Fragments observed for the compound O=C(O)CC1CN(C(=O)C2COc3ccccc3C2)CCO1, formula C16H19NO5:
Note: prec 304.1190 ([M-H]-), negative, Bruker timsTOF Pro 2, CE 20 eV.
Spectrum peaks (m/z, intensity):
	304.1194 100 (C16H18NO5-)
	159.0456 62 (C10H7O2-)
	177.0563 45 (C10H9O3-)
	144.0668 40 (C6H10NO3-)
	260.1300 35 (C15H18NO3-)
	133.0666 26 (C9H9O-)
	220.0977 16 (C12H14NO3-)
	100.0773 12 (C5H10NO-)
CCS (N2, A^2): 173.5
